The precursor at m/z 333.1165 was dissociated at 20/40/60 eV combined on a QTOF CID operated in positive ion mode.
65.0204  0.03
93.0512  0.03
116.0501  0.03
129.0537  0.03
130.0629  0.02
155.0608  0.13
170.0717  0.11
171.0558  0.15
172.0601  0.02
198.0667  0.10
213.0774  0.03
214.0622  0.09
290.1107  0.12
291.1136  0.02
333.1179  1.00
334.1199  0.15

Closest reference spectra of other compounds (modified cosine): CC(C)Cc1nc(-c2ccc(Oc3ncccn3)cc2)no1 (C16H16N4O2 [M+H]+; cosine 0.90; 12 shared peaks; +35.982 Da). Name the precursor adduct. [M+H]+. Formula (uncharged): C16H14F2N4O2. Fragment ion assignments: 213.0774 C11H9N4O+, 171.0558 C10H7N2O+, 155.0608 C10H7N2+. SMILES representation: CC(C)(c1nc(-c2ccc(Oc3ncccn3)cc2)no1)C(F)F.
